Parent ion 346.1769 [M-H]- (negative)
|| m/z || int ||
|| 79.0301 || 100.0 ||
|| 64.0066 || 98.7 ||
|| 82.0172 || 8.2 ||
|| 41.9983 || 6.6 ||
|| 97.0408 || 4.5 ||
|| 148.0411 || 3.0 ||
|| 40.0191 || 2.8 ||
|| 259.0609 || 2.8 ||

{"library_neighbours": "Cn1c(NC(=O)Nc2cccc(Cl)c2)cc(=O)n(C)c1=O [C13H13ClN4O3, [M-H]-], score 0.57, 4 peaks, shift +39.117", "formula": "C18H25N3O4", "precursor_ion": "C18H24N3O4-", "diagnostic_ions": "41.9983 = cyanate", "rdbe": "8", "smiles": "CCCCOc1ccc(C(C)NC(=O)c2cc(=O)[nH]n2C)cc1OC", "instrument": "Orbitrap ID-X", "collision_energy": "NCE 60"}
